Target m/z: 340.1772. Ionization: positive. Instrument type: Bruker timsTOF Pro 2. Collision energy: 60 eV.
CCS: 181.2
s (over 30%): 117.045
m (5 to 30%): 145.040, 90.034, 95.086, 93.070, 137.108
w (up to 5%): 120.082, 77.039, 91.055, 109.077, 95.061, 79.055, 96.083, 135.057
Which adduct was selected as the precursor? [M+H]+. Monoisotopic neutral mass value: 339.1695. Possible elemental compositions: C10H23ClFN9O (+0.3 ppm), C18H21N5O2 (+1.2 ppm), C16H20F3N5 (+8.4 ppm); 33 CHNOPSFCl formulas within 10 ppm. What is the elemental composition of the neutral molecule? C18H21N5O2. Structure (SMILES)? c1(C2(NC(=O)c3cc4cccn4cn3)CCCCCC2)noc(C)n1.
